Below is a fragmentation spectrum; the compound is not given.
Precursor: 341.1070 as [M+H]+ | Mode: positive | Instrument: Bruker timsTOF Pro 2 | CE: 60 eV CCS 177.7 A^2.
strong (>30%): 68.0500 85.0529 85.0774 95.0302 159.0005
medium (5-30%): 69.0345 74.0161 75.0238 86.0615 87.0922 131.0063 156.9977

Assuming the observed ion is [M+H]+, M is 341.1070 - 1.0073 = 340.0997 Da.
Mass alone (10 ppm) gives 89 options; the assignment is C16H18ClFN2O3, error +2.1 ppm, RDBE 8.
Observed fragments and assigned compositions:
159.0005 C7H5ClFO+, loss of C9H14N2O2
131.0063 C6H5ClF+, loss of C10H14N2O3
95.0302 C6H4F+, loss of C10H15ClN2O3
87.0922 C4H11N2+, loss of C12H8ClFO3
85.0774 C4H9N2+, loss of C12H10ClFO3
85.0529 C4H7NO+, loss of C12H12ClFNO2
68.0500 C4H6N+, loss of C12H13ClFNO3
Bond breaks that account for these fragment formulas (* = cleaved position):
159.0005 *COc1cccc(Cl)c1F
131.0063 *c1cccc(Cl)c1F
95.0302 *c1cccc(*)c1F
87.0922 *N1CCN(*)CC1
The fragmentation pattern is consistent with O=C(COc1cccc(Cl)c1F)N1CCN(C(=O)C2CC2)CC1, formula C16H18ClFN2O3.
